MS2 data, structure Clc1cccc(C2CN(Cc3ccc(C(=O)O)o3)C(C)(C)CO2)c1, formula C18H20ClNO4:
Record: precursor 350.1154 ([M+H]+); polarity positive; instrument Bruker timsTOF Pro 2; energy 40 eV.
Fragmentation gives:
79.019	14
81.034	3
97.029	17
125.024	100
154.042	4
Ion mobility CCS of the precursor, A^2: 184.4
